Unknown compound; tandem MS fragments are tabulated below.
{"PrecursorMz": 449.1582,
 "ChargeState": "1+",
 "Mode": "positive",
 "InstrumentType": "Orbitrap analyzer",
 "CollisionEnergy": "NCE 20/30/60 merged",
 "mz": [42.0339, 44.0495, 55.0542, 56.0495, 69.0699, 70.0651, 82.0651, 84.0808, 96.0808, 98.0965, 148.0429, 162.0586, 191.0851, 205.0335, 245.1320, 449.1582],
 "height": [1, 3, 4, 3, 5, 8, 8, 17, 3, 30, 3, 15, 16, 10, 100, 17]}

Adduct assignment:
[M+H]+
PRECURSOR_FORMULA:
C17H24F3N6O3S+
Label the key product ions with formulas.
205.0335 C6H4F3N4O+; 98.0965 C6H12N+; 84.0808 C5H10N+; 82.0651 C5H8N+; 70.0651 C4H8N+
m/z 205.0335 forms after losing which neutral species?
C11H20N2O2S
Neutral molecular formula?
C17H23F3N6O3S
Double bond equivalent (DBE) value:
8
Substructure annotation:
sulfonamide, pyrrolidine, trifluoromethyl
SMILES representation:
O=S(=O)(N1CCCCCC1)N1CCC(COc2ccc3nnc(C(F)(F)F)n3n2)C1
Structure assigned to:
1-{[3-({[3-(trifluoromethyl)-[1,2,4]triazolo[4,3-b]pyridazin-6-yl]oxy}methyl)pyrrolidin-1-yl]sulfonyl}azepane
